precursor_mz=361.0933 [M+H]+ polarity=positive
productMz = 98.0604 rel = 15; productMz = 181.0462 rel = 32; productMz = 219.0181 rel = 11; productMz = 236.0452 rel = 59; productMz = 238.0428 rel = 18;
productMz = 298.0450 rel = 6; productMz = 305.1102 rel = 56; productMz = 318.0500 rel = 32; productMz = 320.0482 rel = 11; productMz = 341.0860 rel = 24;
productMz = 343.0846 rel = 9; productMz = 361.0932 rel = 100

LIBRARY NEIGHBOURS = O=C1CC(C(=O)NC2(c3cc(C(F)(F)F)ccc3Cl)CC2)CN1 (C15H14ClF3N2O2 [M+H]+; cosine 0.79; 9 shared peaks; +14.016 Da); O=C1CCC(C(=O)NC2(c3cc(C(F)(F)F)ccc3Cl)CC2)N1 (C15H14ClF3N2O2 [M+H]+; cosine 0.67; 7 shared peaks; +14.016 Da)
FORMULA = C16H16ClF3N2O2
GROUPS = amide; lactam; benzene ring; trifluoromethyl; aryl chloride
SMILES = CN1CC(C(=O)NC2(c3cc(C(F)(F)F)ccc3Cl)CC2)CC1=O
INSTRUMENT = Bruker timsTOF Pro 2
COLLISION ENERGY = 20 eV
CCS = 180.3
